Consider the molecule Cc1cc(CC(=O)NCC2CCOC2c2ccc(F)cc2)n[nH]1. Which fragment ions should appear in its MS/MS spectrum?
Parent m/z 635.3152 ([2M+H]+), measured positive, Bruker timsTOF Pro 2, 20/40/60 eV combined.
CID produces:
strong (>30%): 123.056 152.083 318.161
medium (5-30%): 95.060 140.083 161.075
weak (<5%): 89.063
CCS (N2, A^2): 237.4
